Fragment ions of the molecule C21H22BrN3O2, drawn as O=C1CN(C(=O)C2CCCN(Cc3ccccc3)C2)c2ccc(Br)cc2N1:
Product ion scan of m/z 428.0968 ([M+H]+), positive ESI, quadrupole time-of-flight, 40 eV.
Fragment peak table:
91.0547	100
110.0607	8
134.0971	5
174.1288	36
202.1233	39
224.9663	2
336.0325	2
428.0971	11
